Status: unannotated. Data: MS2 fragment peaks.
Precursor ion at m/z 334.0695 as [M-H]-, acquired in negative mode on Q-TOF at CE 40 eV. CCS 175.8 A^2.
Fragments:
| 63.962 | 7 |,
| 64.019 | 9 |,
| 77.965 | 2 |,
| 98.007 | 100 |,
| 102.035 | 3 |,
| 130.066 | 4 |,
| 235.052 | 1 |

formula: C15H17N3O2S2
groups: nitrile; sulfonamide; benzene ring; thiazole
smiles: Cc1cnc(C(C)(C)NS(=O)(=O)Cc2cccc(C#N)c2)s1
